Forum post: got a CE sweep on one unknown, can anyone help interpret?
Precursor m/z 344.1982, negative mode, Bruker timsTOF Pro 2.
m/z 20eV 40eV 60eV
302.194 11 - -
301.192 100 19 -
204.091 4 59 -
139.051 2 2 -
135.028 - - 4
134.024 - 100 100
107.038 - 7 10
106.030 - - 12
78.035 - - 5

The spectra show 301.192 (C18H25N2O2-) as the strongest signal at low energy, with 134.024 (C7H4NO2-) taking its place at high energy.
{"adduct": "[M-H]-", "fragments": "301.192 C18H25N2O2-, 204.091 C11H12N2O2-, 134.024 C7H4NO2-, 107.038 C6H5NO-, 106.030 C6H4NO-", "formula": "C19H27N3O3", "smiles": "NC(=O)N1CCCC1C(=O)Nc1ccc(OCC2CCCCC2)cc1", "name": "(2S)-N2-[4-(cyclohexylmethoxy)phenyl]pyrrolidine-1,2-dicarboxamide"}
